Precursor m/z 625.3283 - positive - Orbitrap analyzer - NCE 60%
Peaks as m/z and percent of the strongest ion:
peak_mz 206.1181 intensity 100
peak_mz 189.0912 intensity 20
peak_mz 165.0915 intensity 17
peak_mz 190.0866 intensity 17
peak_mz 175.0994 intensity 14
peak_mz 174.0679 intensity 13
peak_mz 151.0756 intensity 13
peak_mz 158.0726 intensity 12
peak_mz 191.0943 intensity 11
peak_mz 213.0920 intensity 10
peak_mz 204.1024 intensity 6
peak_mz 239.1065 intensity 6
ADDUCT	[M+H]+
NEUTRAL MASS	624.3199
PRECURSOR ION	C38H45N2O6+
FRAGMENTS	206.1181 C12H16NO2+; 189.0912 C12H13O2+; 165.0915 C10H13O2+
FORMULA	C38H44N2O6
RDBE	18
NAME	Dauricine
SMILES	COc1cc2c(cc1OC)C(Cc1ccc(Oc3cc(CC4c5cc(OC)c(OC)cc5CCN4C)ccc3O)cc1)N(C)CC2
MAIN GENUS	Menispermum
